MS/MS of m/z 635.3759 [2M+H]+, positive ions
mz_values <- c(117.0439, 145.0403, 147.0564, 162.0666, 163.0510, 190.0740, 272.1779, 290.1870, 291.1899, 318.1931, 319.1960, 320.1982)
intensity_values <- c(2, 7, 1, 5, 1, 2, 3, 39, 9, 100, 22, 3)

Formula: C16H23N5O2
Precursor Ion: C32H47N10O4+
Smiles: CC(C)(C)CCC(CO)NC(=O)c1cncc(-n2ccnn2)c1
Name: N-(1-hydroxy-5,5-dimethylhexan-2-yl)-5-(1H-1,2,3-triazol-1-yl)pyridine-3-carboxamide
Instrument: Bruker timsTOF Pro 2
Collision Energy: stepped 20/40/60 eV
Ccs: 252.5
